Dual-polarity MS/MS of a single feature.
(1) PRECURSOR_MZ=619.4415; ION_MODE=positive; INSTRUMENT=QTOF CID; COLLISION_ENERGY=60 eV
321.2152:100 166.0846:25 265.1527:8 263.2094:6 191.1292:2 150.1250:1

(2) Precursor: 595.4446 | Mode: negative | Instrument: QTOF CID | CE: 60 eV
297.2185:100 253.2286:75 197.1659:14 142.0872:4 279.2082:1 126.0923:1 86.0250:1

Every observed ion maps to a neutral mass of 298.2261 from 619.4415 as [2M+Na]+, 298.2259 from 595.4446 as [2M-H]-.
Question: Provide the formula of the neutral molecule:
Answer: C16H30N2O3
Question: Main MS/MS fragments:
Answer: from the [2M-H]- precursor, 297.2185 C16H29N2O3-; 253.2286 C15H29N2O-; 197.1659 C11H21N2O-; 142.0872 C7H12NO2-
Question: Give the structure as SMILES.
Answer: CCC(C)N(CC(=O)O)CC(=O)NC1CCCC(C)C1C
